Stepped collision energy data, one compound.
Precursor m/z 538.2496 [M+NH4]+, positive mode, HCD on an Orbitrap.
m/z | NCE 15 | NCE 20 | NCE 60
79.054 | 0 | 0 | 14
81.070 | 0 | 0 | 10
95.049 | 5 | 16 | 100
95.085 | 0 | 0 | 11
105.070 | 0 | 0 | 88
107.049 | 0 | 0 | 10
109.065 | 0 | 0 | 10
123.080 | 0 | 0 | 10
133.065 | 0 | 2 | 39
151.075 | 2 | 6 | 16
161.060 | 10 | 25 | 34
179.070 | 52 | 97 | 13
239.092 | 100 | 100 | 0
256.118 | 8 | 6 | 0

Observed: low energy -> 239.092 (C12H15O5+) base peak; high energy -> 95.049 (C6H7O+) base peak.
{"fragments": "239.092 C12H15O5+; 179.070 C10H11O3+; 161.060 C10H9O2+; 151.075 C9H11O2+; 133.065 C9H9O+; 123.080 C8H11O+; 109.065 C7H9O+; 105.070 C8H9+", "formula": "C23H36O13", "class": "Prenol lipids / Terpene glycosides", "np_class": "Terpenoids; Monoterpenoids; Iridoids monoterpenoids", "smiles": "CC(=O)OCC1(O)C(O)CC2C(COC3OC(CO)C(O)C(O)C3O)=COC(OC(=O)CC(C)C)C21", "reported_from": "Viburnum suspensum"}
